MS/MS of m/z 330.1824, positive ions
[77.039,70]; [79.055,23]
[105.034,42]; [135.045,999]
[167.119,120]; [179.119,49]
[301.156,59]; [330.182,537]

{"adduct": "[M+H]+", "formula": "C18H23N3O3", "fragments": "301.156 C17H21N2O3+, 179.119 C10H15N2O+, 167.119 C9H15N2O+, 135.045 C8H7O2+, 77.039 C6H5+", "diagnostic_ions": "135.045 = methylenedioxybenzyl or methoxybenzoyl; 77.039 = phenyl", "name": "[(1,3-dioxaindan-5-yl)methyl]({[(2R,3S)-2-(1-methyl-1H-imidazol-2-yl)oxan-3-yl]methyl})amine", "smiles": "Cn1ccnc1C1OCCCC1CNCc1ccc2c(c1)OCO2", "instrument": "Bruker timsTOF Pro 2", "collision_energy": "stepped 20/40/60 eV", "ccs": "177.8"}
